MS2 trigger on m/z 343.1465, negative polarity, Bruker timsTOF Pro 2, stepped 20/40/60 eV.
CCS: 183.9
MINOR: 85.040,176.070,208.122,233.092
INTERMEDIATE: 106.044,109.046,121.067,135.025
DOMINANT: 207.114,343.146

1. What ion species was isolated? [M-H]-
2. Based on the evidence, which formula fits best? C19H21FN2O3
3. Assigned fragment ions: 207.114 C11H15N2O2-, 135.025 C8H4FO-, 109.046 C7H6F-
4. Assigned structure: COc1ccc(C(=O)NCCNC(=O)Cc2ccc(F)cc2)c(C)c1
